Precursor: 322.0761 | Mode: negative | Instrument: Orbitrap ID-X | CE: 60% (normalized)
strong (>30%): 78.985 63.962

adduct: [M-H]-
formula: C15H17NO5S
smiles: CS(=O)(=O)c1cc(NC(=O)CC2C=CCC2)cc(C(=O)O)c1
